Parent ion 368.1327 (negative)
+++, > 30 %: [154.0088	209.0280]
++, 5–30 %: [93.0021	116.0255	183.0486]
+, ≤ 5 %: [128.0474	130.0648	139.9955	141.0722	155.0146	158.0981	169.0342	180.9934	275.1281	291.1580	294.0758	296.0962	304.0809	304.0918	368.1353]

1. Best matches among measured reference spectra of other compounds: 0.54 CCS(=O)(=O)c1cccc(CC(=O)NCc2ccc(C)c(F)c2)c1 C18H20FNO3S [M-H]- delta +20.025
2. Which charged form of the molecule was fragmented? [M-H]-
3. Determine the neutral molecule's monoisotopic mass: 369.1399
4. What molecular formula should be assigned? C21H23NO3S
5. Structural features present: amide, sulfone, benzene ring
6. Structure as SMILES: CCS(=O)(=O)c1cccc(CC(=O)N2Cc3ccccc3C3(CC3)C2)c1
7. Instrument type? Bruker timsTOF Pro 2
8. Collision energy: 40 eV
9. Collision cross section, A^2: 197.9
